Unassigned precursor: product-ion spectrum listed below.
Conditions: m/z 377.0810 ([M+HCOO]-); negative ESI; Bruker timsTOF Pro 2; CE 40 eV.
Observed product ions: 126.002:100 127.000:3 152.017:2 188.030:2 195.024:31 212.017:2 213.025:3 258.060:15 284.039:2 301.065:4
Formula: C16H16N2O4S. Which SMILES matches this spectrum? NC(=O)c1ccc(C(=O)N2CCOc3ccccc3C2CO)s1.
